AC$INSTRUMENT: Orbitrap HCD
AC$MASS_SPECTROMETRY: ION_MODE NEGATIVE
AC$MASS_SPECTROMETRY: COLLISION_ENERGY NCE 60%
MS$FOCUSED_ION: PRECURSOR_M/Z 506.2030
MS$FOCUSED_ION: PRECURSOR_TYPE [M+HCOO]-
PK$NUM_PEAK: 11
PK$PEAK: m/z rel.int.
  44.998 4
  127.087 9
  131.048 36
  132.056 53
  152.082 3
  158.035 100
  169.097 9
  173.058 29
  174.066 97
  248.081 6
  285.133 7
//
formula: C25H27N5O4
rdbe: 15
class: Oxadiazoles
groups: amide; benzene ring; piperidine
name: N-[4-(5-{1-[2-(4-ACETAMIDOPHENYL)ACETYL]PIPERIDIN-3-YL}-1,2,4-OXADIAZOL-3-YL)PHENYL]ACETAMIDE
smiles: CC(=O)Nc1ccc(CC(=O)N2CCCC(c3nc(-c4ccc(NC(C)=O)cc4)no3)C2)cc1
